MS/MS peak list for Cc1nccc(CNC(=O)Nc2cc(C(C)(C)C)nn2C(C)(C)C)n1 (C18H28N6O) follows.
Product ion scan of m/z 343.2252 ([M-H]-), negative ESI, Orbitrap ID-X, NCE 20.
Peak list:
- over 30%: 148.0510 194.1655 343.2245
- 5 to 30%: 122.0722 138.1031
